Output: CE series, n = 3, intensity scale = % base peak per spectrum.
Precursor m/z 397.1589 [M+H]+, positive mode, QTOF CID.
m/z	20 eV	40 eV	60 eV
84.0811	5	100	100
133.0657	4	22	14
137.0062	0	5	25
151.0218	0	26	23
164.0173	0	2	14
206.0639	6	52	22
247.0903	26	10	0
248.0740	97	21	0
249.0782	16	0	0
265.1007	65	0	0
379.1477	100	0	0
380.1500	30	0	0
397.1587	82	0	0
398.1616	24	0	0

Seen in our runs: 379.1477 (C22H23N2O2S+) tops the low-energy scan, 84.0811 (C5H10N+) tops the high-energy scan.
fragments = 379.1477 C22H23N2O2S+; 265.1007 C13H17N2O2S+; 248.0740 C13H14NO2S+; 247.0903 C13H15N2OS+; 206.0639 C11H12NOS+; 164.0173 C8H6NOS+; 151.0218 C8H7OS+; 137.0062 C7H5OS+
formula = C22H24N2O3S
smiles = c12ccccc1CC(O)C2NC(=O)c1ccccc1SCC(=O)N1CCCC1
